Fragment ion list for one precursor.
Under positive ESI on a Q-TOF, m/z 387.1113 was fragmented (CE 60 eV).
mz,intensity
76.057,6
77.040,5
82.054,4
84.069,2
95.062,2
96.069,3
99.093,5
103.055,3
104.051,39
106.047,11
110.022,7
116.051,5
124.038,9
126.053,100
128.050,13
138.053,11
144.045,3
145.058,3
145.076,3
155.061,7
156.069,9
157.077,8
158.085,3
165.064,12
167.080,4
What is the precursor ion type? [M+H]+. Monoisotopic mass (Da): 386.1024. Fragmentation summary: 167.080 C6H10F3N2+, 165.064 C6H8F3N2+, 138.053 C5H7F3N+, 126.053 C4H7F3N+, 124.038 C4H5F3N+, 110.022 C3H3F3N+, 106.047 C4H6F2N+, 99.093 C5H11N2+. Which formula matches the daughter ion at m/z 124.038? C4H5F3N+. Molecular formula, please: C16H17F3N4O2S. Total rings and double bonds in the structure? 9. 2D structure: O=S(=O)(c1cnc(-c2ccccc2)nc1)N1CCN(CC(F)(F)F)CC1.
